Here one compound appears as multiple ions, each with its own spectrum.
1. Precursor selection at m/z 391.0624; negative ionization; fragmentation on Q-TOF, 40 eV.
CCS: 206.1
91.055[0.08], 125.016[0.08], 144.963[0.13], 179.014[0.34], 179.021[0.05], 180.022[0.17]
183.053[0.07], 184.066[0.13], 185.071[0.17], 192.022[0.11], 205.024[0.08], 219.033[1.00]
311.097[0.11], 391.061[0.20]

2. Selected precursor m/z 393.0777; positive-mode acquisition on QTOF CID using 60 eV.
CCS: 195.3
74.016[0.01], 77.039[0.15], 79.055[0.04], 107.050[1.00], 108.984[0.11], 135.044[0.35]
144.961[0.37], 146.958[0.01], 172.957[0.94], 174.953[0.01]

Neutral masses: 392.0697 from 391.0624 as [M-H]-; 392.0704 from 393.0777 as [M+H]+.
Q: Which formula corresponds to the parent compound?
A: C19H18Cl2N2O3
Q: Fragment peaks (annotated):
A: from the [M-H]- precursor, 311.097 C18H16ClN2O-, 219.033 C11H8ClN2O-, 192.022 C10H7ClNO-, 180.022 C9H7ClNO-, 144.963 C6H3Cl2-
Q: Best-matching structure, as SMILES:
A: O=C(O)c1ccc(CN2CCN(C(=O)c3c(Cl)cccc3Cl)CC2)cc1
